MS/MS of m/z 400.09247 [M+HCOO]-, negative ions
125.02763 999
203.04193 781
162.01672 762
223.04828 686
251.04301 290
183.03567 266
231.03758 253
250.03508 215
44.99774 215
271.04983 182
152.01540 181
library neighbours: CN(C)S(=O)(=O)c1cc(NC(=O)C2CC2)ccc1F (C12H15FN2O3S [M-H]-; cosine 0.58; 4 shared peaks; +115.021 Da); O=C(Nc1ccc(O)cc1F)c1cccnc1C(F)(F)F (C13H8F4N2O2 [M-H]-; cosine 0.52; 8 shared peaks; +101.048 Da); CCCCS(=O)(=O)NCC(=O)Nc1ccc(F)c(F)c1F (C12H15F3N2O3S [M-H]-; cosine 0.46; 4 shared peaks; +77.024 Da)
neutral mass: 355.0944
formula: C16H13F4N3O2
smiles: NC1(C(=O)Nc2ccc(Oc3ccc(C(F)(F)F)cn3)c(F)c2)CC1
instrument: Orbitrap ID-X
collision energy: NCE 60%
